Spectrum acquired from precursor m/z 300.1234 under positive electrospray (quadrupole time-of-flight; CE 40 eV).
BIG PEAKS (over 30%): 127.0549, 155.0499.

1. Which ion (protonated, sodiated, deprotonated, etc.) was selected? [M+H]+
2. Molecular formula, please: C17H17NO4
3. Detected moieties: carboxylic acid, amide, benzene ring, morpholine
4. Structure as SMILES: c1ccc2ccc(C(=O)N3CCOC(CC(=O)O)C3)cc2c1
